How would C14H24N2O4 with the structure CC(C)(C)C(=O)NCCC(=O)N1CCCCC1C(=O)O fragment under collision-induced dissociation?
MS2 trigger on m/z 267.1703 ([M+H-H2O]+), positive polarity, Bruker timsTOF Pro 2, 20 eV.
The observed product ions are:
Mass | relative abundance
84.0803 | 26
138.0920 | 64
156.1032 | 3
166.0874 | 100
CCS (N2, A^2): 158.8
